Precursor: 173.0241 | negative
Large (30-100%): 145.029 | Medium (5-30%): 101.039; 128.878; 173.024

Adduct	[M-H]-
Neutral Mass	174.0317
Candidate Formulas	C8H8F2S (-0.6 ppm), C10H6O3 (-1.8 ppm), C5H7ClN4O (+3.1 ppm)
Formula	C10H6O3
Fragments	145.029 C9H5O2-; 101.039 C8H5-
Class	Naphthalenes / Naphthoquinones
Smiles	O=C1C=C(O)c2ccccc2C1=O
Name	Lawsone
Instrument	Orbitrap ID-X, MSn scans merged into one pseudo-MS2
Collision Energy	merged NCE 20/30/40/60
